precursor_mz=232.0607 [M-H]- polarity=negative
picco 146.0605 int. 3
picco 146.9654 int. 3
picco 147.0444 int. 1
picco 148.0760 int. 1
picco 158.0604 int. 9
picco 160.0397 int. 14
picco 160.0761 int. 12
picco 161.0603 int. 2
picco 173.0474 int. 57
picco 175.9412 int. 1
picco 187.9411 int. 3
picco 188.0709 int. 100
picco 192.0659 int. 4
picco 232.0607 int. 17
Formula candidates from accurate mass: C7H11F4NO3 (+2.0 ppm), C10H13F2NOS (-2.6 ppm), C12H11NO4 (-3.6 ppm); 6 CHNOPSFCl formulas within 5 ppm. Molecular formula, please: C12H11NO4. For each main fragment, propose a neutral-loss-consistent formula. 188.0709 C11H10NO2-, 173.0474 C10H7NO2-, 160.0761 C10H10NO-, 160.0397 C9H6NO2-, 158.0604 C10H8NO-. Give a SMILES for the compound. Cc1ccc2c(c1)C(=O)N(C(C)C(=O)O)C2=O. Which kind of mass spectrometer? Orbitrap ID-X. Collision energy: NCE 15.
